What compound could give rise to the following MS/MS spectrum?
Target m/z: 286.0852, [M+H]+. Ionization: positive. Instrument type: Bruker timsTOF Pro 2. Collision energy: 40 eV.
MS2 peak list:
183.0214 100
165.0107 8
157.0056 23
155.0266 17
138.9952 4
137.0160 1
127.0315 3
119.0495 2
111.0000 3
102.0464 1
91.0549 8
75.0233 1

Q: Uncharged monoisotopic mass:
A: 285.0768
Q: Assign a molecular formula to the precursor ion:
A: C13H17ClNO4+
Q: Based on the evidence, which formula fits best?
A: C13H16ClNO4
Q: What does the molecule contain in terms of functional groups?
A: carboxylic acid; tertiary amine; benzene ring; aryl chloride
Q: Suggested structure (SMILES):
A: CN(CCC(=O)O)Cc1cc(Cl)c2c(c1)OCCO2
